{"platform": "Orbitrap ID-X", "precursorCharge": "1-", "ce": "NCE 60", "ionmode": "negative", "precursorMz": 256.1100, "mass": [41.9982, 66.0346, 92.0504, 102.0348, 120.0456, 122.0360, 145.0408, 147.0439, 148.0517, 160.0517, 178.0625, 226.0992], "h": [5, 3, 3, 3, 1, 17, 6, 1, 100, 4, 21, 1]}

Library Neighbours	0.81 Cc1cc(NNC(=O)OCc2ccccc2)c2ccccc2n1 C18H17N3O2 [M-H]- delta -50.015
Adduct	[M-H]-
Candidate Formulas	C8H21Cl2N5 (-0.5 ppm), C11H16FN3O3 (-1.1 ppm), C6H17ClFN7O (+2.2 ppm), C14H15N3O2 (+3.3 ppm); 8 CHNOPSFCl formulas within 5 ppm
Formula	C14H15N3O2
Smiles	O=C(Nc1cc(C2CCCO2)n[nH]1)c1ccccc1
